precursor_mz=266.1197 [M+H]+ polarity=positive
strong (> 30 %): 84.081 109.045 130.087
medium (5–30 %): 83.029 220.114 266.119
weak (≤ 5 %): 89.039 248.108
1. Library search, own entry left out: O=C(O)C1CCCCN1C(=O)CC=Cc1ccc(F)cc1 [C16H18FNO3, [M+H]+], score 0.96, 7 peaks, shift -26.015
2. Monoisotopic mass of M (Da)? 265.1114
3. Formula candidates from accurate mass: C14H16FNO3 (+3.8 ppm), C10H15N7S (+5.5 ppm), C7H19N7S2 (-7.2 ppm); 17 CHNOPSFCl formulas within 10 ppm
4. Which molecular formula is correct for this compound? C14H16FNO3
5. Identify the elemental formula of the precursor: C14H17FNO3+
6. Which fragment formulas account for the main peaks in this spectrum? 130.087 C6H12NO2+, 109.045 C7H6F+, 84.081 C5H10N+
7. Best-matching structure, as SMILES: O=C(O)C1CCCCN1C(=O)Cc1ccc(F)cc1
8. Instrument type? Bruker timsTOF Pro 2
9. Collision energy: 20/40/60 eV combined
10. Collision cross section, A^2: 157.9
